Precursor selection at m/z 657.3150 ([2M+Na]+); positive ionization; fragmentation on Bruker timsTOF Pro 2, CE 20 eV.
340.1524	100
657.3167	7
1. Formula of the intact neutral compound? C18H23NO4
2. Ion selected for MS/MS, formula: C36H46N2NaO8+
3. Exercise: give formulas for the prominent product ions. 340.1524 C18H23NNaO4+
